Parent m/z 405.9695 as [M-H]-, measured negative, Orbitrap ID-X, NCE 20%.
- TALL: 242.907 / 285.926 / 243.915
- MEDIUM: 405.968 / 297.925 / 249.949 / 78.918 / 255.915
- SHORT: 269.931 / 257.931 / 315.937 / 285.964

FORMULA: C14H15BrClNO6
SMILES: OCC1OC(Oc2c[nH]c3ccc(Br)c(Cl)c23)C(O)C(O)C1O
NAME: X-Gal
